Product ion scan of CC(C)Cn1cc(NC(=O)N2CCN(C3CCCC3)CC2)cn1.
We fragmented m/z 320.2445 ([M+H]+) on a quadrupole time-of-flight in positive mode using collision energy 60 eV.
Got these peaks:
strong (>30%): 87.092 [C4H11N2+]
medium (5-30%): 69.070 [C5H9+] 70.066 [C4H8N+] 82.040 [C3H4N3+] 85.077 [C4H9N2+] 155.155 [C9H19N2+]
weak (<5%): 138.103 [C7H12N3+]
Ion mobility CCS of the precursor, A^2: 186.4
